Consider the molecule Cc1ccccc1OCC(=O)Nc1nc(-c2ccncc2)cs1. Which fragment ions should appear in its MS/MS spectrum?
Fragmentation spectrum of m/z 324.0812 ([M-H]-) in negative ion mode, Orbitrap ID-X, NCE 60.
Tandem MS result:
71.991 61 / 107.050 999 / 131.061 77 / 134.007 60 / 161.017 96 / 175.020 409
